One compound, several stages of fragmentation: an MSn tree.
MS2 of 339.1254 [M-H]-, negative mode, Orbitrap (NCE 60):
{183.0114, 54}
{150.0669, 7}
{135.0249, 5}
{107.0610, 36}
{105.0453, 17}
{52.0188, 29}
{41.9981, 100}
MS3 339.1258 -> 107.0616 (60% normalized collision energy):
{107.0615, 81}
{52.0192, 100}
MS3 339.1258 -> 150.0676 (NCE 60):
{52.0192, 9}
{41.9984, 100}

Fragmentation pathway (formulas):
C18H16FN4O2- -(C12H9FN2O2)-> C6H7N2-
C18H16FN4O2- -(C11H8FNO)-> C7H8N3O-
What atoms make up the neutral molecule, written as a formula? C18H17FN4O2. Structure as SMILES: Fc1ccc(-c2nc(CCNC(=O)c3n[nH]c4c3CCC4)co2)cc1.
